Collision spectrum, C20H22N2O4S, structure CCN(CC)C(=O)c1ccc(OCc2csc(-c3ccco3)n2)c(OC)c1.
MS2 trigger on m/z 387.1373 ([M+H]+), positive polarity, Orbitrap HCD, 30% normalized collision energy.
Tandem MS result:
164.0165 (100), 314.0486 (13), 100.0756 (6), 107.0729 (6), 70.9950 (2), 72.0442 (2)
